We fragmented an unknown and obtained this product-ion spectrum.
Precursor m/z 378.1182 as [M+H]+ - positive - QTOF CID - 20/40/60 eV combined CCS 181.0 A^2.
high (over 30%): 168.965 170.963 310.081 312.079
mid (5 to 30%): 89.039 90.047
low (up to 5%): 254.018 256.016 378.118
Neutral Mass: 377.1103
Precursor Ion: C18H25BrN3O+
Fragments: 310.081 C15H21BrNO+; 168.965 C7H6Br+; 90.047 C7H6+; 89.039 C7H5+
Formula: C18H24BrN3O
Rdbe: 8
Groups: amide, benzene ring, imidazole, aryl bromide
Smiles: CC(C)(C)CC(=O)N(CCn1ccnc1)Cc1ccccc1Br
